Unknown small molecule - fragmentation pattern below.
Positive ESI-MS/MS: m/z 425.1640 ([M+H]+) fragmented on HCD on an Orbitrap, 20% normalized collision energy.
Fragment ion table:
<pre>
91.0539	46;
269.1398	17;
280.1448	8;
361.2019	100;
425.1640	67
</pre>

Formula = C22H24N4O3S
Smiles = C1C2CN(S(=O)(=O)Cc3ccccc3)CC2CN1c1nc2c(cc1C#N)COCC2
